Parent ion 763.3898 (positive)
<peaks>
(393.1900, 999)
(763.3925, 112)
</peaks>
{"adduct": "[2M+Na]+", "neutral_mass": "370.2005", "formula": "C20H26N4O3", "fragments": "393.1900 C20H26N4NaO3+", "instrument": "Bruker timsTOF Pro 2", "collision_energy": "20 eV", "ccs": "274.3"}
